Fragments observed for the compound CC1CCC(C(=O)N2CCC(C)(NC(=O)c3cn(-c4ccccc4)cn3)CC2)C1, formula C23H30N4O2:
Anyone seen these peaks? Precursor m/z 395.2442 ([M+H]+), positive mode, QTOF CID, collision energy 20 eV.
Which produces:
strong (>30%): 188.0827 [C10H10N3O+] 208.1704 [C13H22NO+] 395.2447 [C23H31N4O2+]
medium (5-30%): 171.0561 [C10H7N2O+]
weak (<5%): 98.0971 [C6H12N+] 200.0823 [C11H10N3O+]
Collision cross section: 197.9
